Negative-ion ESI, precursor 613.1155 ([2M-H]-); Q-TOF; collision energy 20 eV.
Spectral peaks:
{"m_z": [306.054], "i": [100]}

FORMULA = C15H14ClNO4
